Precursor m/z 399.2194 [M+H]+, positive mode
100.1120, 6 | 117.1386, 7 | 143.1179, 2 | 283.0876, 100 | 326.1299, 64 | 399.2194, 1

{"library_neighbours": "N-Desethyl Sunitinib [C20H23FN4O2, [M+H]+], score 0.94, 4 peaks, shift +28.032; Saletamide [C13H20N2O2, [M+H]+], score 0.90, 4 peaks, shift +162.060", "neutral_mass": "398.2118", "candidate_formulas": "C22H27FN4O2 (+0.8 ppm), C15H27FN10S (-0.9 ppm), C17H30F4N4S (-1.5 ppm), C16H33Cl2FN6 (-1.6 ppm), C25H26N4O (+3.7 ppm); 36 CHNOPSFCl formulas within 5 ppm", "formula": "C22H27FN4O2", "fragments": "326.1299 C18H17FN3O2+; 283.0876 C16H12FN2O2+; 117.1386 C6H17N2+; 100.1120 C6H14N+", "class": "Indolines", "smiles": "C(CNC(=O)c1c(C)[nH]c(C=C2C(=O)Nc3ccc(F)cc32)c1C)N(CC)CC", "name": "Sunitinib", "instrument": "Orbitrap ID-X", "collision_energy": "NCE 30%"}
